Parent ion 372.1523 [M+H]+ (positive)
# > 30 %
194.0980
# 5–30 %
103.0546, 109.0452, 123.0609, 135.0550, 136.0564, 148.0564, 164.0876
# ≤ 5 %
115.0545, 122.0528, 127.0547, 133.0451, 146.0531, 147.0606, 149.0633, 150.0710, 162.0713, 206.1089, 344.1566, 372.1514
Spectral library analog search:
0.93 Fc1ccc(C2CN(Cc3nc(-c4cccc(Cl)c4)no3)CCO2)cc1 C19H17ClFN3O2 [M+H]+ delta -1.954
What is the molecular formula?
C20H19F2N3O2
Detected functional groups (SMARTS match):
tertiary amine; benzene ring; morpholine; aryl fluoride
Output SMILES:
c1(F)cc(-c2noc(CN3CCOC(c4ccc(F)cc4)C3)n2)ccc1C
Instrument:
Bruker timsTOF Pro 2
CE:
20/40/60 eV combined
CCS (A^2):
195.8
